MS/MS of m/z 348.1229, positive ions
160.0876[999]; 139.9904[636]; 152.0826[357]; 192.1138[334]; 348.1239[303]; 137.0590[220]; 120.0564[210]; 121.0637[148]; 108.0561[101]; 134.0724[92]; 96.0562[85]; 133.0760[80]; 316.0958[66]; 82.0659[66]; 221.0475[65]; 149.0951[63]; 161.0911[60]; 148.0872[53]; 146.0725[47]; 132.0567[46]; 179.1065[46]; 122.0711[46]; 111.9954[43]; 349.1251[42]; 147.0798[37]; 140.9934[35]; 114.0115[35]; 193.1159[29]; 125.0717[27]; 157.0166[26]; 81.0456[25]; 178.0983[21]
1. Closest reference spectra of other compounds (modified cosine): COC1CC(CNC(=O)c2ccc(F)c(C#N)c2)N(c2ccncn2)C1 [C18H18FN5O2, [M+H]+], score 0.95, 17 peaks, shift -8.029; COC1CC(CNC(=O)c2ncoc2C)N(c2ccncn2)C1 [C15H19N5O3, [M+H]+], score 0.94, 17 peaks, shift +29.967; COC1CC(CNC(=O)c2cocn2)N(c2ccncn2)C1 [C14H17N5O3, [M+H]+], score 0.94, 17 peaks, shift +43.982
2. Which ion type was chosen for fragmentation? [M+H]+
3. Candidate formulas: C16H18ClN5O2 (+2.1 ppm), C16H17F4NO3 (+3.4 ppm), C16H26ClNOS2 (+3.4 ppm), C13H19ClF5N3 (-9.1 ppm); 77 CHNOPSFCl formulas within 10 ppm
4. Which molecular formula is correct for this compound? C16H18ClN5O2
5. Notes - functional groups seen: amide; methoxy; pyridine; pyrrolidine; pyrimidine; aryl chloride
6. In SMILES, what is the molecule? COC1CC(CNC(=O)c2ccncc2Cl)N(c2ccncn2)C1
7. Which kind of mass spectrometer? Bruker timsTOF Pro 2
8. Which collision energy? 40 eV
9. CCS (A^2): 182.0
